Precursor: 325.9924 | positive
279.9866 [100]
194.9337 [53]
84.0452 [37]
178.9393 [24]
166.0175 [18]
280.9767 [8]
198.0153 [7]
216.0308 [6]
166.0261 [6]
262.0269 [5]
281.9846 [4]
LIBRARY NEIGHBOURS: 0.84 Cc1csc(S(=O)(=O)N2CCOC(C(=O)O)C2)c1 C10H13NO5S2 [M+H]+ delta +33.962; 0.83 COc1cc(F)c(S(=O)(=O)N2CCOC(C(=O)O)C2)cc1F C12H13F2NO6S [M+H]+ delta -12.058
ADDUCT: [M+H]+
CANDIDATE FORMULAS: C16H2ClF2N3O (-1.0 ppm), C10H12ClNO5S2 (+1.8 ppm), C11H4F5NO3S (+5.9 ppm); 79 CHNOPSFCl formulas within 10 ppm
FORMULA: C10H12ClNO5S2
FRAGMENTS: 279.9866 C9H11ClNO3S2+; 194.9337 C5H4ClO2S2+; 178.9393 C5H4ClOS2+; 166.0175 C4H8NO4S+; 84.0452 C4H6NO+
NEUTRAL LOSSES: CH2O2 (formic acid (or H2O + CO)) to 279.9866
SMILES: Cc1cc(S(=O)(=O)N2CCOC(C(=O)O)C2)sc1Cl
INSTRUMENT: Bruker timsTOF Pro 2
COLLISION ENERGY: 20 eV
CCS: 163.0
